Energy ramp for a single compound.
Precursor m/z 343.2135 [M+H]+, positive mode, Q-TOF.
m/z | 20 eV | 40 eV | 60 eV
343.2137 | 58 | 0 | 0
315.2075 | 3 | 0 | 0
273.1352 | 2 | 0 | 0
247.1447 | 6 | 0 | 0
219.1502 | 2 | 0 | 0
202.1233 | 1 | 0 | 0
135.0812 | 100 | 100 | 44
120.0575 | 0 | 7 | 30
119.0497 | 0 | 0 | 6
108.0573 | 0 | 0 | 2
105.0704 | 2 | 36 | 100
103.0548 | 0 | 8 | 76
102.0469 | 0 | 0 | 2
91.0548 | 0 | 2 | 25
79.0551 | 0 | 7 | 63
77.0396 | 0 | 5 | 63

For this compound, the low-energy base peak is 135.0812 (C9H11O+) and the high-energy base peak is 105.0704 (C8H9+).
Major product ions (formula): 135.0812 C9H11O+, 120.0575 C6H6N3+, 105.0704 C8H9+, 103.0548 C8H7+, 91.0548 C7H7+, 79.0551 C6H7+, 77.0396 C6H5+
Molecular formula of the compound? C19H26N4O2
Q: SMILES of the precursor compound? CCc1c(NC(=O)C(C)C2CC2)nnn1CCc1ccc(OC)cc1
